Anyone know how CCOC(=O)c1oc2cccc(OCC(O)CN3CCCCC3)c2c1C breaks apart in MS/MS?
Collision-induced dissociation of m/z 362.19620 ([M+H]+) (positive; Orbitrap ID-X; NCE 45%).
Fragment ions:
84.08032 (33, C5H10N+), 98.09596 (100, C6H12N+), 124.11161 (20, C8H14N+), 126.12727 (8, C8H16N+), 142.12224 (34, C8H16NO+), 231.06487 (4, C13H11O4+), 259.09618 (5, C15H15O4+), 362.19596 (4, C20H28NO5+)
